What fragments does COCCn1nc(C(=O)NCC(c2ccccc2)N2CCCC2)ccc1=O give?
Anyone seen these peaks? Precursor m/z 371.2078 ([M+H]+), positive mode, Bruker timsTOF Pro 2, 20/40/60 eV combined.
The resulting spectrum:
103.0548:7 118.0656:9 128.0504:11 151.0506:20 181.0615:30 268.1090:84 300.1356:100 371.2084:52
CCS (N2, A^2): 191.6
